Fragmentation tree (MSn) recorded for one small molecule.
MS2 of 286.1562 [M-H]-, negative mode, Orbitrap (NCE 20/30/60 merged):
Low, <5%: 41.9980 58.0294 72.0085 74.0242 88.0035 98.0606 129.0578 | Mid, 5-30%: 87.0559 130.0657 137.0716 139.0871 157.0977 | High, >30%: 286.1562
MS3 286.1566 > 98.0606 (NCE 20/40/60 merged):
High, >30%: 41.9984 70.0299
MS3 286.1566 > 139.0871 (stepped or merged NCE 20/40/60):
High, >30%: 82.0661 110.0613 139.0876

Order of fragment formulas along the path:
C16H20N3O2- -(C11H12N2O)-> C5H8NO-
C16H20N3O2- -(C9H9NO)-> C7H11N2O-
- Empirical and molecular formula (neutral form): C16H21N3O2
- Which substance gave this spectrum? (2R)-2-amino-1-(3-hydroxypiperidin-1-yl)-3-(1H-indol-3-yl)propan-1-one
- Structure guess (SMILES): NC(Cc1c[nH]c2ccccc12)C(=O)N1CCCC(O)C1
